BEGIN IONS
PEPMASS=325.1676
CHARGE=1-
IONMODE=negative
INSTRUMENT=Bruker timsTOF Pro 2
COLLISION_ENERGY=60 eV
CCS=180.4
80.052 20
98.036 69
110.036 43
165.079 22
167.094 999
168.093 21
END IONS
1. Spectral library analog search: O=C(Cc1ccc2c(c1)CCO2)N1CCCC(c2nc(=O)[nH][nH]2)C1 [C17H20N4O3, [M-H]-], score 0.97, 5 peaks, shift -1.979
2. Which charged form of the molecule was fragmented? [M-H]-
3. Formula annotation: C18H22N4O2
4. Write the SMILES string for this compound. O=C(Cc1cccc(C2CC2)c1)N1CCCC(c2nc(=O)[nH][nH]2)C1
